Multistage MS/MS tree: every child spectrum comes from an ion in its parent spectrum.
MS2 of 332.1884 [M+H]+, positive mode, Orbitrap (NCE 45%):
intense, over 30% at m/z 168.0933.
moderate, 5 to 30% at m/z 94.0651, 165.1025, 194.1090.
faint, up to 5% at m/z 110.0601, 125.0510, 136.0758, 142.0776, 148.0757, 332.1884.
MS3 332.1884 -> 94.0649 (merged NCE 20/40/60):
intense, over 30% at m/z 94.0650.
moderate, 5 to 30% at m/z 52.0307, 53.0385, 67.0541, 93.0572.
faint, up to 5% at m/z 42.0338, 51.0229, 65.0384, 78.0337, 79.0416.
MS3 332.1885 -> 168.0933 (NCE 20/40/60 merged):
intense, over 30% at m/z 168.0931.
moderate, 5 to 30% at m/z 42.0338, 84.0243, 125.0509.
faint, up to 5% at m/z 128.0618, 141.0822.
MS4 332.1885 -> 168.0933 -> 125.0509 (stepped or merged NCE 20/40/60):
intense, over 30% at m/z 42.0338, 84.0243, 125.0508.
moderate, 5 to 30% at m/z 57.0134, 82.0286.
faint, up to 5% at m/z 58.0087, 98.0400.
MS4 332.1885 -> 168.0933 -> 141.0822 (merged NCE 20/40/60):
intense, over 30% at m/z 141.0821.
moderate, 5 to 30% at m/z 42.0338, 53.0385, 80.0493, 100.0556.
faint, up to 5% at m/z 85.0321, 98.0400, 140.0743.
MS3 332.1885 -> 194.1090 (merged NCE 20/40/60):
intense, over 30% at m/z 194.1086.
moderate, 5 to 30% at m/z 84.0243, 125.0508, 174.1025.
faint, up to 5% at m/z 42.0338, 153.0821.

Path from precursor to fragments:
C17H23FN5O+ -(C11H15FN4O)-> C6H8N+
C17H23FN5O+ -(C9H12N2O)-> C8H11FN3+ -(C2H5N)-> C6H6FN2+
C17H23FN5O+ -(C9H12N2O)-> C8H11FN3+ -(CHN)-> C7H10FN2+
C17H23FN5O+ -(C7H10N2O)-> C10H13FN3+
{"formula": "C17H22FN5O", "smiles": "Cc1nc(C)c(F)c(N2CCN(Cc3ccn(C)c(=O)c3)CC2)n1"}
